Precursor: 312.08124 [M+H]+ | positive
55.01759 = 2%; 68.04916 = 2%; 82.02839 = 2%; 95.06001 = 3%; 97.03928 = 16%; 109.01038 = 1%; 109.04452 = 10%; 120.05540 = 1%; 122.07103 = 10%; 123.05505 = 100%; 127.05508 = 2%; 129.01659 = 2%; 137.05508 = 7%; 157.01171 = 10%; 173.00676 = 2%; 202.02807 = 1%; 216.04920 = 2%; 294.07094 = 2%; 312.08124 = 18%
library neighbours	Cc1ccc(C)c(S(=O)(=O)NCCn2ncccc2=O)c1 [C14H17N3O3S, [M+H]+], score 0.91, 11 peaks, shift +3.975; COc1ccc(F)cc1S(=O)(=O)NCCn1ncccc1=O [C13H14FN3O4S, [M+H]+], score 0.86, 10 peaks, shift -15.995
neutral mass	311.0740
candidate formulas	C13H14FN3O3S (-0.1 ppm), C13H11F6NO (-1.7 ppm), C9H18F4NO2PS (+2.5 ppm); 32 CHNOPSFCl formulas within 5 ppm
formula	C13H14FN3O3S
fragments	157.01171 C7H6FOS+; 123.05505 C6H7N2O+; 122.07103 C6H8N3+; 109.04452 C7H6F+; 97.03928 C4H5N2O+
rdbe	8
smiles	Cc1cc(S(=O)(=O)NCCn2ncccc2=O)ccc1F
instrument	Orbitrap ID-X
collision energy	NCE 20/30/60 merged
